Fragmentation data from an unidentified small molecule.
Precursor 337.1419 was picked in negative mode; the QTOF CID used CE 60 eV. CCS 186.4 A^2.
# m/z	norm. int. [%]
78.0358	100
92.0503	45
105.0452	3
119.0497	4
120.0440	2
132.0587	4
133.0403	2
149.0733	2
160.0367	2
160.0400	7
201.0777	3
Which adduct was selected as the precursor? [M-H]-
What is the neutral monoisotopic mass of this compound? 338.1491
Give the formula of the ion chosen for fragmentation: C17H17N6O2-
Major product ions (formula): 132.0587 C7H6N3-; 92.0503 C6H6N-; 78.0358 C5H4N-
m/z 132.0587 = C7H6N3-
Mass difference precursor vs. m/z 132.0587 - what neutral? C10H11N3O2
What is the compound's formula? C17H18N6O2
Unsaturation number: 12
Please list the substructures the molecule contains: amide, aniline nitrogen, pyridine
Inferred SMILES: Cc1noc(-c2cccnc2NCCC(=O)NCc2ccncc2)n1
